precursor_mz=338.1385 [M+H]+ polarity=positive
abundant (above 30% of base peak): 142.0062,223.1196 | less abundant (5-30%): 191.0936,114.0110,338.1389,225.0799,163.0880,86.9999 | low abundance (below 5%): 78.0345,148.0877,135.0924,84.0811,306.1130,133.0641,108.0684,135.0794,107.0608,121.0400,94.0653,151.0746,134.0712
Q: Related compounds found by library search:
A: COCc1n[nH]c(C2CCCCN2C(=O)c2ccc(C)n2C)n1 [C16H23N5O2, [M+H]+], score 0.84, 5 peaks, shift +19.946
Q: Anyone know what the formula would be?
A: C15H20ClN5O2
Q: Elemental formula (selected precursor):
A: C15H21ClN5O2+
Q: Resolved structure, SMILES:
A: COCc1n[nH]c(C2CCCCN2C(=O)c2cc(Cl)cn2C)n1
Q: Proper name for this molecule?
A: 1-(4-chloro-1-methyl-1H-pyrrole-2-carbonyl)-2-[3-(methoxymethyl)-1H-1,2,4-triazol-5-yl]piperidine
Q: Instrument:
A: Bruker timsTOF Pro 2
Q: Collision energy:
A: 20/40/60 eV combined
Q: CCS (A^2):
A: 180.5
